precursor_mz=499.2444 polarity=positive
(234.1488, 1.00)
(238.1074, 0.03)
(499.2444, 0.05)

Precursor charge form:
[M+H]+
Formula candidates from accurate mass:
C28H38N2O2S2 (-0.7 ppm), C27H34N2O7 (+1.0 ppm), C24H41ClF2O4S (-2.2 ppm), C19H39ClN6O5S (-4.0 ppm); 123 CHNOPSFCl formulas within 5 ppm
From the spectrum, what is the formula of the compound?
C27H34N2O7
Which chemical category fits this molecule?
Carboxylic acids and derivatives / Amino acids, peptides, and analogues
What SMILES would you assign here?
CCOC(=O)C(CCc1ccccc1)NC(C)C(=O)N1Cc2cc(OC)c(OC)cc2CC1C(=O)O
Identified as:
Moexipril
Instrument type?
Orbitrap ID-X
Collision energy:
NCE 20
